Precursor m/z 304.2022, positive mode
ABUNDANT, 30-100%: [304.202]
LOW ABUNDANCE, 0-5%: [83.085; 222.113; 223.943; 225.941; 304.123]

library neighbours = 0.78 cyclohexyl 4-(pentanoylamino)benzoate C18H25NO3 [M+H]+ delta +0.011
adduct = [M+H]+
candidate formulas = C17H25N3O2 (+0.8 ppm), C10H25N9S (-1.4 ppm), C14H26FN3O3 (-3.0 ppm); 5 CHNOPSFCl formulas within 5 ppm
formula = C17H25N3O2
groups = amide, pyridine, piperidine
smiles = C1CC(CNC(=O)C2CCOC2)CCN1c1ccnc(C)c1
instrument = Orbitrap ID-X
collision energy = 20% (normalized)
